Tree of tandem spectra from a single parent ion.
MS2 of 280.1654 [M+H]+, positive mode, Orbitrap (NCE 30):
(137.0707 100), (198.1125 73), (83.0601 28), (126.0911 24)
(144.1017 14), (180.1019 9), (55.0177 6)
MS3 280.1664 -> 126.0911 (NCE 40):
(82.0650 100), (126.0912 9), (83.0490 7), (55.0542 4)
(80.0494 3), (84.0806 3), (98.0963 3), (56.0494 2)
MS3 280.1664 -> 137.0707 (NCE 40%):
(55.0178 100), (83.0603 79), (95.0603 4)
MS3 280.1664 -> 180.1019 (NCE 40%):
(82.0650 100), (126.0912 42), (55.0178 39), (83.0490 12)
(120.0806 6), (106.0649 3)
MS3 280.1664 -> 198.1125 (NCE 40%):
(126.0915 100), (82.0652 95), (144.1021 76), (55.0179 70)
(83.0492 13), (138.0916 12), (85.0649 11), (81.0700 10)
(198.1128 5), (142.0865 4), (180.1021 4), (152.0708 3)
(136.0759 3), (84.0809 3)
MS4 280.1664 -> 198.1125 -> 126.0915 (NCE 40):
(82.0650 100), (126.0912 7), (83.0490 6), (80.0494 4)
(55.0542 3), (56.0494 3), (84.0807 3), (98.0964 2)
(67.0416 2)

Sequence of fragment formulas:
C14H22N3O3+ -(C7H10N2O2)-> C7H12NO+
C14H22N3O3+ -(C7H13NO2)-> C7H9N2O+
C14H22N3O3+ -(C4H8N2O)-> C10H14NO2+
C14H22N3O3+ -(C4H6N2)-> C10H16NO3+ -(C3H4O2)-> C7H12NO+
FORMULA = C14H21N3O3
SMILES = Cc1cnn(CCC(=O)N2CCC(CC(=O)O)CC2)c1
